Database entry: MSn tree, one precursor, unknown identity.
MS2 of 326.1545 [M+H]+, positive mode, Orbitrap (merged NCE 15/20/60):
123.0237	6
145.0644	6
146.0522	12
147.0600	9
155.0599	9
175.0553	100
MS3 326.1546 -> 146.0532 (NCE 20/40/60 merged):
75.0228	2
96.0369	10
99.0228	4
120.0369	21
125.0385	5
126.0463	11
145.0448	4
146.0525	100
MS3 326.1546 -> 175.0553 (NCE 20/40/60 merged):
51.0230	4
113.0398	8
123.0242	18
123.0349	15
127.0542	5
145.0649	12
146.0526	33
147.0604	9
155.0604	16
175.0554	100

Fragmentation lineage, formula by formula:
C20H21FNO2+ -(C10H14NO2)-> C10H7F+
C20H21FNO2+ -(C9H13NO)-> C11H8FO+
{"formula": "C20H20FNO2", "smiles": "CC(NCc1ccc(-c2ccc(F)cc2)o1)C(O)c1ccccc1", "name": "2-({[5-(4-fluorophenyl)-2-furyl]methyl}amino)-1-phenyl-1-propanol"}
